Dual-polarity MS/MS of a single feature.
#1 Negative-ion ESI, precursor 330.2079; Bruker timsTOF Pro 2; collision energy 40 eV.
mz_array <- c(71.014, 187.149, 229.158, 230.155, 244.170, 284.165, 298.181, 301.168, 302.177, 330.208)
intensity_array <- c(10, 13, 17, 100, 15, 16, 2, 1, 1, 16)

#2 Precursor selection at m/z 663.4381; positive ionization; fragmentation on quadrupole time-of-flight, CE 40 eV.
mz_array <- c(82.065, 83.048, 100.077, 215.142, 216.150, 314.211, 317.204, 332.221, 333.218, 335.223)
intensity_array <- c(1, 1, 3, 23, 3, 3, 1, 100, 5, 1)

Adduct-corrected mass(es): 331.2152 from 330.2079 as [M-H]-, 331.2154 from 663.4381 as [2M+H]+.
1. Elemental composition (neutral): C20H29NO3
2. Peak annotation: from the [M-H]- precursor, 284.165 C18H22NO2-, 244.170 C16H22NO-, 230.155 C15H20NO-, 229.158 C16H21O-, 187.149 C14H19-
3. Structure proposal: CC1(C)CCC(C)(C)c2cc(C(=O)NCC3(O)CCOC3)ccc21
